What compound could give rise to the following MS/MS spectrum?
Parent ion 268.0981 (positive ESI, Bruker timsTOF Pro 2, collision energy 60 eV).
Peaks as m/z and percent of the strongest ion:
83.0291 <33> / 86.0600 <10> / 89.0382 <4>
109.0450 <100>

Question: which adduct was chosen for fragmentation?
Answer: [M+H]+
Question: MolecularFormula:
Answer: C13H14FNO4
Question: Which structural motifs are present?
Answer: carboxylic acid, amide, benzene ring, morpholine, aryl fluoride
Question: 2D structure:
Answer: O=C(O)C1CN(C(=O)Cc2cccc(F)c2)CCO1
